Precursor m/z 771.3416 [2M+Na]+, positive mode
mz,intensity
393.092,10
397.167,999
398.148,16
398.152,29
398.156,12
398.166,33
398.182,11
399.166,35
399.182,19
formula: C19H26N4O2S
rdbe: 9
instrument: Bruker timsTOF Pro 2
collision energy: stepped 20/40/60 eV
ccs: 270.5
